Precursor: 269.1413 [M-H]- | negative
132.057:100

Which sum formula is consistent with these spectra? C15H18N4O
Write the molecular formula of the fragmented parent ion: C15H17N4O-
Annotate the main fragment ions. 132.057 C7H6N3-
Structure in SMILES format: CC1CC1C1CC1NC(=O)Nc1ccc2nccn2c1
Which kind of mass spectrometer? Bruker timsTOF Pro 2
Which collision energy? 40 eV
CCS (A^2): 170.6
